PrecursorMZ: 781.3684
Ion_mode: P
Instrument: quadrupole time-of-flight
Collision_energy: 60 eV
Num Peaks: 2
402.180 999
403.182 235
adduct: [2M+Na]+
formula: C22H25N3O3
fragments: 402.180 C22H25N3NaO3+
